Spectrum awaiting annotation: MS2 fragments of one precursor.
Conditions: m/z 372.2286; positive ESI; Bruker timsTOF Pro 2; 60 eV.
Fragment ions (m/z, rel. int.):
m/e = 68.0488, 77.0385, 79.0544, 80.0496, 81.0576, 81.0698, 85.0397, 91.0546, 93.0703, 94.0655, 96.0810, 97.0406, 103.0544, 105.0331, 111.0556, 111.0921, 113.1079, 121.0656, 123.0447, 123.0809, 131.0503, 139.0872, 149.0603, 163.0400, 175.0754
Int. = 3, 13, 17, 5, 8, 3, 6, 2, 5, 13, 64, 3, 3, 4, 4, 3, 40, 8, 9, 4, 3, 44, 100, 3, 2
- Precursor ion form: [M+H]+
- State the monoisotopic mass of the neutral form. 371.2209
- Which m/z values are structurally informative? 77.0385 = phenyl
- Formula: C21H29N3O3
- Functional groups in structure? secondary amine; urea; benzene ring; piperidine; piperazine
- Putative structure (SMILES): O=C(NCC1(c2ccc3c(c2)OCCO3)CCCC1)N1CC2CCC1CN2
